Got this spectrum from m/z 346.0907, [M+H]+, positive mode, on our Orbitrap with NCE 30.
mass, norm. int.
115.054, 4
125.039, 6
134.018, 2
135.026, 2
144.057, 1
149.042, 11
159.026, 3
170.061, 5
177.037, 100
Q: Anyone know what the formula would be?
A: C18H16FNO3S
Q: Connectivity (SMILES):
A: O=C(COc1ccccc1F)NCCc1ccc(-c2ccoc2)s1
